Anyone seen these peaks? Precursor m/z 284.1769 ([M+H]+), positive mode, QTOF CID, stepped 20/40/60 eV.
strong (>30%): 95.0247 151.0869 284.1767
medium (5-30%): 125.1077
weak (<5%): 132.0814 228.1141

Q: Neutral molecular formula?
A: C17H21N3O
Q: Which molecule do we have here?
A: N-(2,3-dihydro-1H-inden-5-yl)-1-(2-methylpropyl)-1H-pyrazole-4-carboxamide
Q: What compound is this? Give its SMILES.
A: c1(NC(=O)c2cnn(CC(C)C)c2)ccc2c(c1)CCC2
